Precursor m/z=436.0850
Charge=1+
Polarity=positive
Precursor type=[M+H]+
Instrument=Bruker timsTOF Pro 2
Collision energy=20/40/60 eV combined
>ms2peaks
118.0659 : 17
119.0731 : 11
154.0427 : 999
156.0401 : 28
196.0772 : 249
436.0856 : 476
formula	C18H18ClN5O4S
groups	aniline nitrogen, sulfonamide, benzene ring, pyridine, piperazine, pyrimidine, aryl chloride
smiles	Cn1c(=O)[nH]c(=O)c2cc(S(=O)(=O)N3CCN(c4cccc(Cl)c4)CC3)cnc21
name	6-{[4-(3-chlorophenyl)piperazin-1-yl]sulfonyl}-1-methyl-1H,2H,3H,4H-pyrido[2,3-d]pyrimidine-2,4-dione
